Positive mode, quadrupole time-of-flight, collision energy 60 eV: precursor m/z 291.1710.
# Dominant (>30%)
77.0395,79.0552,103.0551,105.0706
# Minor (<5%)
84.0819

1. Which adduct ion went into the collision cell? [M+H]+
2. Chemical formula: C16H22N2O3
3. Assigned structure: CC1CN(C(=O)COCCc2ccccc2)CC1C(N)=O
